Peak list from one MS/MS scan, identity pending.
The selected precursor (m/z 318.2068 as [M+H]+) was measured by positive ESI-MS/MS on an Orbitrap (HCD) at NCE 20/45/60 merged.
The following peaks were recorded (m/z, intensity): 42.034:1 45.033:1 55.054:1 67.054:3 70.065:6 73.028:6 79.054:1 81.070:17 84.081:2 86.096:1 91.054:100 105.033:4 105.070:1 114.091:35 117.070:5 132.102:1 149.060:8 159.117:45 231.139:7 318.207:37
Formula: C19H27NO3
Smiles: O=C(OCCN1CCOCC1)C1(c2ccccc2)CCCCC1
